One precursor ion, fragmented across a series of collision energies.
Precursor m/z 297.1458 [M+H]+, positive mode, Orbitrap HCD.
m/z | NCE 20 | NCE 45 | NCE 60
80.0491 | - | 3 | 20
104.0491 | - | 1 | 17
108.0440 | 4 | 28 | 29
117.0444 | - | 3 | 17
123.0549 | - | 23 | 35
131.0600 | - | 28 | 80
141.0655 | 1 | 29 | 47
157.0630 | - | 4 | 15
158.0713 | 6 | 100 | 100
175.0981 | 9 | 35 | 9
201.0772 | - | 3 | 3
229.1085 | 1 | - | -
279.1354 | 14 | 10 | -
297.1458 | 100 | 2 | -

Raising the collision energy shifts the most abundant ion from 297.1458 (C15H17N6O+) to 158.0713 (C9H8N3+).
FRAGMENTS: 279.1354 C15H15N6+, 175.0981 C9H11N4+, 158.0713 C9H8N3+, 157.0630 C9H7N3+, 123.0549 C6H7N2O+, 117.0444 C7H5N2+, 108.0440 C6H6NO+, 80.0491 C5H6N+
FORMULA: C15H16N6O
SMILES: CCc1cc(C(=O)NCc2cccnc2-n2ccnc2)n[nH]1
